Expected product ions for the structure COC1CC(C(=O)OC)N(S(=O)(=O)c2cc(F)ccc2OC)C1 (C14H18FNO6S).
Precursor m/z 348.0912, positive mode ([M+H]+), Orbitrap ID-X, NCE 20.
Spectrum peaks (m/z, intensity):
(288.0697 m/z, 100) C12H15FNO4S+ / (256.0433 m/z, 3) C11H11FNO3S+ / (207.0118 m/z, 6) / (194.0477 m/z, 5) C6H12NO4S+ / (68.0491 m/z, 4) C4H6N+
